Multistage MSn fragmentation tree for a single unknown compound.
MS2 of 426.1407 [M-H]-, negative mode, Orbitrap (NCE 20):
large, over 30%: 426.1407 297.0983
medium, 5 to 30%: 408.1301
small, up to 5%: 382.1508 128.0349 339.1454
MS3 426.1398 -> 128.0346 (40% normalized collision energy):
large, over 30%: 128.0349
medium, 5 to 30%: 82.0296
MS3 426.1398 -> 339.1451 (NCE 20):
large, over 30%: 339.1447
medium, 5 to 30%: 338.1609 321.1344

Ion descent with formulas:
C20H20N5O6- -(C15H14N4O3)-> C5H6NO3-
C20H20N5O6- -(C2HNO3)-> C18H19N4O3-
Formula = C20H21N5O6
Smiles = Nc1nc(=O)c2c(CCc3ccc(C(=O)NC(CCC(=O)O)C(=O)O)cc3)c[nH]c2[nH]1
Name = (2S)-2-[[4-[2-(4-hydroxy-2-imino-1,7-dihydropyrrolo[2,3-d]pyrimidin-5-yl)ethyl]benzoyl]amino]pentanedioic acid
